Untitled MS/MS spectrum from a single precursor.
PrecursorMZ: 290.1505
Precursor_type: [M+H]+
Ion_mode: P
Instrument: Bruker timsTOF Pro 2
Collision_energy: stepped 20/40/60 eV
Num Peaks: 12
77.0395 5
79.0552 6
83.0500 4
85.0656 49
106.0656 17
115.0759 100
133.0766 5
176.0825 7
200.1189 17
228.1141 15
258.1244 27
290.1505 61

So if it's [M+H]+, the molecule itself is 290.1505 - 1.0073 = 289.1432 Da.
Filtering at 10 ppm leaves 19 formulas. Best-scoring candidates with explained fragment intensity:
C12H20FN3O4 -1.9 ppm, 89%
C15H19N3O3 +2.0 ppm, 100%
C9H20N7O2P +5.6 ppm, 97%
C8H16FN9O2 +7.3 ppm, 100%
Parsimony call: C15H19N3O3 (+2.0 ppm, RDBE 8) beats C8H16FN9O2, which covers the fragments equally but needs more heteroatom kinds.
Peak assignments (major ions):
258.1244 C14H16N3O2+, loss of methanol (CH4O)
228.1141 C13H14N3O+, loss of C2H6O2
200.1189 C12H14N3+, loss of C3H6O3
176.0825 C9H10N3O+, loss of C6H10O2
115.0759 C6H11O2+, loss of C9H9N3O
106.0656 C7H8N+, loss of C8H12N2O3
85.0656 C5H9O+, loss of C10H11N3O2
79.0552 C6H7+, loss of C9H13N3O3
77.0395 C6H5+, loss of C9H15N3O3
Cleaved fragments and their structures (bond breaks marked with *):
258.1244 *C1(c2nc(-c3cc(CC)ccn3)no2)CCOCC1
176.0825 *c1nc(-c2cc(CC)ccn2)no1
115.0759 *C1(OC)CCOCC1
106.0656 *c1cc(CC)ccn1
Compound: 4-ethyl-2-[5-(4-methoxyoxan-4-yl)-1,2,4-oxadiazol-3-yl]pyridine. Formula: C15H19N3O3. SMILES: CCc1ccnc(-c2noc(C3(OC)CCOCC3)n2)c1.
